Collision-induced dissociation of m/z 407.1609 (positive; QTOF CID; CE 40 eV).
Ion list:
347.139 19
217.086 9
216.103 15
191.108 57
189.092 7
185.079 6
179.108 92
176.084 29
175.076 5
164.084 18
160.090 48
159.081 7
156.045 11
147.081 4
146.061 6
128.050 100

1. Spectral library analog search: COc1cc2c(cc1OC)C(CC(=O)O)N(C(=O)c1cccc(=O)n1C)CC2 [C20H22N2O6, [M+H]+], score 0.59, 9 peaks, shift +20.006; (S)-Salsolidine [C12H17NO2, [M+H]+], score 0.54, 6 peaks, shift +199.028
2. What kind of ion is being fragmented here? [M+H]+
3. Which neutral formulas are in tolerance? C14H31ClN2O7S (-1.1 ppm), C23H22N2O5 (+1.9 ppm), C12H22N8O8 (-6.0 ppm); 162 CHNOPSFCl formulas within 10 ppm
4. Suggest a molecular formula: C23H22N2O5
5. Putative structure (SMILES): COc1cc2c(cc1OC)C(CC(=O)O)N(C(=O)c1ccc3ccccc3n1)CC2
